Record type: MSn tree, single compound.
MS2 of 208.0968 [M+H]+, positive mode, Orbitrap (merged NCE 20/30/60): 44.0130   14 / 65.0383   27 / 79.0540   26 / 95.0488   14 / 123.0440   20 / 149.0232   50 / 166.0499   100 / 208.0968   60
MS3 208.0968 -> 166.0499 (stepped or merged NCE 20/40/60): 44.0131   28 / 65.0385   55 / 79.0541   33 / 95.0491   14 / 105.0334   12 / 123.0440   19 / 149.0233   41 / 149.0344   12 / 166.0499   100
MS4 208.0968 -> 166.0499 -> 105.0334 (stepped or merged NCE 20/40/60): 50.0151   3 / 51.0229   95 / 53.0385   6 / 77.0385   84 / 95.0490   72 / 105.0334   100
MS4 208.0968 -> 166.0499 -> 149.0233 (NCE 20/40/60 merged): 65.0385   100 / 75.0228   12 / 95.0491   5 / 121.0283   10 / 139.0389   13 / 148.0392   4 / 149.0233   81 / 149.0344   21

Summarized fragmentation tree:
C11H14NO3+ -(C3H6)-> C8H8NO3+ -(CH3NO2)-> C7H5O+
C11H14NO3+ -(C3H6)-> C8H8NO3+ -(H3N)-> C8H5O3+
Formula: C11H13NO3
Smiles: CC(C)NC(=O)c1ccc(C(=O)O)cc1
Name: N-Isopropylterephthalamic acid
